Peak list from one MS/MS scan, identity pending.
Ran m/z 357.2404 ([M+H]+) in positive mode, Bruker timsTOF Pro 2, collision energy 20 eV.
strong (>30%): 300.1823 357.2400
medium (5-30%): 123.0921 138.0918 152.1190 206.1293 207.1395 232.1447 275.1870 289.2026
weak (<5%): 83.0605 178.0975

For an [M+H]+ ion, the uncharged species has mass 357.2404 - 1.0073 = 356.2331 Da.
10 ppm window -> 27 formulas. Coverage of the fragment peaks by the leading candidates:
C11H30ClFN10 +1.1 ppm, 63%
C19H28N6O +1.9 ppm, 92%
C15H33FN2O6 +2.4 ppm, 50%
C19H36N2S2 +3.2 ppm, 70%
C11H32N8O3S +3.7 ppm, 47%
C19H36N2S2 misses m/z 206.1293; C19H28N6O gets it as C11H16N3O+.
Assigned: C19H28N6O; ppm error +1.9; rings + double bonds 9.
Breaking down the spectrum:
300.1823 C16H22N5O+, loss of C3H7N
289.2026 C16H25N4O+, loss of C3H4N2
275.1870 C15H23N4O+, loss of C4H6N2
232.1447 C13H18N3O+, loss of C6H11N3
206.1293 C11H16N3O+, loss of C8H13N3
152.1190 C8H14N3+, loss of C11H15N3O
138.0918 C8H12NO+, loss of C11H17N5
123.0921 C7H11N2+, loss of C12H18N4O
83.0605 C4H7N2+, loss of C15H22N4O
Substructures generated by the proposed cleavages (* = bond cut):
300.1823 *C(=O)CCC(NC(C)CCn1cccn1)C(*)c1nccn1C
289.2026 *CCC(C)NC1CCC(=O)N(C2CC2)C1c1nccn1C
152.1190 *C(*)NC(C)CCn1cccn1
138.0918 *C1CCC(=O)N(C2CC2)C1*
Best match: CC(CCn1cccn1)NC1CCC(=O)N(C2CC2)C1c1nccn1C [C19H28N6O]
